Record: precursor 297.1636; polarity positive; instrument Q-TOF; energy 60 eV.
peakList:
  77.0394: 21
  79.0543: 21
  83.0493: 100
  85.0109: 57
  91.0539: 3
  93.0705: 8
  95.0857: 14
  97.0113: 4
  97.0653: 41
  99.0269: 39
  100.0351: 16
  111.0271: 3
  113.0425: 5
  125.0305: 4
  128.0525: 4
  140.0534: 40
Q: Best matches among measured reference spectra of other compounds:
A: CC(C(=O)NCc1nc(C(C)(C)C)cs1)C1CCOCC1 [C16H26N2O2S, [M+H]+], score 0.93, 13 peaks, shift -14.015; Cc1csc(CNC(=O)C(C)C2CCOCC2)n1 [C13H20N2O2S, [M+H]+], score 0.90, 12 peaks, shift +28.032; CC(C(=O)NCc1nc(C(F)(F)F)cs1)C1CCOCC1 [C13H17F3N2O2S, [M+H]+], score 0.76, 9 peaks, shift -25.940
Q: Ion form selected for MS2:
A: [M+H]+
Q: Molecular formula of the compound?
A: C15H24N2O2S
Q: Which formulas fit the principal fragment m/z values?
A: 140.0534 C7H10NS+, 97.0653 C6H9O+, 83.0493 C5H7O+, 79.0543 C6H7+, 77.0394 C6H5+
Q: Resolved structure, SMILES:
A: CC(C)c1csc(CNC(=O)C(C)C2CCOCC2)n1
Q: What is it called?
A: 2-(oxan-4-yl)-N-{[4-(propan-2-yl)-1,3-thiazol-2-yl]methyl}propanamide
